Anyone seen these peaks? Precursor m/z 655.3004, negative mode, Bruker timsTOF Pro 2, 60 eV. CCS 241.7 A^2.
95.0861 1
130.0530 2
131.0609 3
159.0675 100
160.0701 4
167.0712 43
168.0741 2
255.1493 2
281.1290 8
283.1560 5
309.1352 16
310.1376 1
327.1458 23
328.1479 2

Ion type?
[2M-H]-
Molecule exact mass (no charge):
328.1535
Which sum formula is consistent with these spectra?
C17H20N4O3
Precursor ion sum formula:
C34H39N8O6-
Which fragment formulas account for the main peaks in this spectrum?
327.1458 C17H19N4O3-, 167.0712 C9H11O3-, 159.0675 C8H7N4-
What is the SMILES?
O=C(CC1(C(=O)O)CCCCC1)Nc1cccc(-n2ccnn2)c1
